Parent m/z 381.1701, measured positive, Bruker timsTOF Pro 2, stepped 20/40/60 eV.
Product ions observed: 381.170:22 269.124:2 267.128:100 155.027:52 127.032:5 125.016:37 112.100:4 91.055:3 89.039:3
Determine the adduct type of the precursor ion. [M+H]+. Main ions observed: 267.128 C14H20ClN2O+; 155.027 C8H8ClO+; 127.032 C7H8Cl+; 125.016 C7H6Cl+; 112.100 C6H12N2+. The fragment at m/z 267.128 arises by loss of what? C4H6N2O2. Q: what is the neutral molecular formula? C18H25ClN4O3. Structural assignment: COCc1noc(C(C)N2CCN(Cc3cc(Cl)ccc3OC)CC2)n1.
